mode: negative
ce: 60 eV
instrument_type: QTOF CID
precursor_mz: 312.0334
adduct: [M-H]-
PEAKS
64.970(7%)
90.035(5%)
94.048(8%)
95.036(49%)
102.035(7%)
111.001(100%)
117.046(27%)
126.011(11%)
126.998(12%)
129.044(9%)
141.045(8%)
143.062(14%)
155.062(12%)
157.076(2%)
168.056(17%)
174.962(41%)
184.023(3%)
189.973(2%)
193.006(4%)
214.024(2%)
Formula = C11H12ClN5O2S
Smiles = O=S(=O)(c1cccc(Cl)c1)N1CCC(c2nn[nH]n2)C1
